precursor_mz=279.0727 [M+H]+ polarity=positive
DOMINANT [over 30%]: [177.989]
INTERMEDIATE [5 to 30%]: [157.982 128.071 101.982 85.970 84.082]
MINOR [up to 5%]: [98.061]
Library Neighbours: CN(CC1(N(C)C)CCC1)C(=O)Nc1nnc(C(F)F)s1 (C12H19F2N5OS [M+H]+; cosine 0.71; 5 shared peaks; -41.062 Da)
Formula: C9H12F2N4O2S
Rdbe: 5
Smiles: CCC1(O)CN(C(=O)Nc2nnc(C(F)F)s2)C1
Instrument: Bruker timsTOF Pro 2
Collision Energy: 40 eV
Ccs: 161.3
